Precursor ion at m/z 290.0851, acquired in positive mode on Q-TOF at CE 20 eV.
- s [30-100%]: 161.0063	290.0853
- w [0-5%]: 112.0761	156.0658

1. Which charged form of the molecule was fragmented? [M+H]+
2. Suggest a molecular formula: C15H15NO3S
3. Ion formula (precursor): C15H16NO3S+
4. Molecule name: 1-(1-benzothiophene-3-carbonyl)piperidine-4-carboxylic acid
5. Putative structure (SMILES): c1cccc2scc(C(=O)N3CCC(C(=O)O)CC3)c12
